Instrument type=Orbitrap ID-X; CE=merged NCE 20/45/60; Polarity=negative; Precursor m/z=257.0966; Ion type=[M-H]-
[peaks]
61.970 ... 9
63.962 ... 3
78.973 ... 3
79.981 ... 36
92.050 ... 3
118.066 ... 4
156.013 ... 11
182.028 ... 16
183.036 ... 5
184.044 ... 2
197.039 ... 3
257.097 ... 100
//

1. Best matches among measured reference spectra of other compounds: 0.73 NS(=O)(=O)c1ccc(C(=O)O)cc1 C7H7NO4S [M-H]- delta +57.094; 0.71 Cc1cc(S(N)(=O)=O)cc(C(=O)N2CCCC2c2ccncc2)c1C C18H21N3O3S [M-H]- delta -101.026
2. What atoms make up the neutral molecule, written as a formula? C11H18N2O3S
3. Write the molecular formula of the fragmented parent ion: C11H17N2O3S-
4. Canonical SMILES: CC(O)CNC(C)c1cccc(S(N)(=O)=O)c1
